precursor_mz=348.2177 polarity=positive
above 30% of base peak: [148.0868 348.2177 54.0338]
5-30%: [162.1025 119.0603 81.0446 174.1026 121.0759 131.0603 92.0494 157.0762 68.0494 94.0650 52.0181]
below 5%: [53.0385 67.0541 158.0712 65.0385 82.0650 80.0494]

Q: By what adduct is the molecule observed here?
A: [M+H]+
Q: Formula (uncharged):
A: C21H25N5
Q: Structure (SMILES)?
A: C1C(n2c(C(C)(C)C)nc3ccccc32)CN1c1ccnc(C2CC2)n1
Q: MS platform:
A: Orbitrap ID-X, MSn scans merged into one pseudo-MS2
Q: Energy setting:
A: stepped or merged NCE 20/40/60
